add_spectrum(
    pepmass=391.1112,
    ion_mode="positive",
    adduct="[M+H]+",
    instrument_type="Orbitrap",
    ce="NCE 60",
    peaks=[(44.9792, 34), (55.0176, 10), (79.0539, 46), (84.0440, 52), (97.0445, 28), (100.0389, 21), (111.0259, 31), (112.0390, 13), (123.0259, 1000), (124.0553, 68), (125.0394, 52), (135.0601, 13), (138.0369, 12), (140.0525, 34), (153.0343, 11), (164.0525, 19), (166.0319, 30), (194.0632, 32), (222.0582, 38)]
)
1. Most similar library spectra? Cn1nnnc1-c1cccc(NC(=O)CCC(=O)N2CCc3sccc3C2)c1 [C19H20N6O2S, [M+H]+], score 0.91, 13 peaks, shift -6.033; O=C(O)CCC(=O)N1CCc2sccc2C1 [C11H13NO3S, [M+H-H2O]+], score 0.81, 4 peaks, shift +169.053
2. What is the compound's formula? C19H19FN2O4S
3. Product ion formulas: 125.0394 C7H6FO+, 124.0553 C7H7FN+, 123.0259 C7H7S+, 84.0440 C4H6NO+, 79.0539 C6H7+
4. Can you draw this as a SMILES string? O=C(O)C(NC(=O)CCC(=O)N1CCc2sccc2C1)c1ccccc1F
